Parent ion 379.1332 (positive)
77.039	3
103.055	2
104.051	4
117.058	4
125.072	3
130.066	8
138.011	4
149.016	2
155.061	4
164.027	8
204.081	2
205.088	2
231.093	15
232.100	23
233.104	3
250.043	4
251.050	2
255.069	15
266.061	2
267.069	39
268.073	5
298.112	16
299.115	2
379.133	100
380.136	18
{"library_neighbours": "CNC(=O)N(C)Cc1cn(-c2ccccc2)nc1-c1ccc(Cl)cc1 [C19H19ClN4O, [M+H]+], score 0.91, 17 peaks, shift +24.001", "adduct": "[M+H]+", "candidate_formulas": "C21H19ClN4O (+3.1 ppm), C10H17F2N10O2P (+4.7 ppm), C11H25ClFN4O5P (+6.4 ppm), C14H16ClFN10 (+7.2 ppm); 128 CHNOPSFCl formulas within 10 ppm", "formula": "C21H19ClN4O", "fragments": "298.112 C17H17ClN3+, 267.069 C16H12ClN2+, 232.100 C16H12N2+", "diagnostic_ions": "77.039 = phenyl", "rdbe": "14", "smiles": "C#CCNC(=O)N(C)Cc1cn(-c2ccccc2)nc1-c1ccc(Cl)cc1", "instrument": "Bruker timsTOF Pro 2", "collision_energy": "20/40/60 eV combined", "ccs": "196.4"}
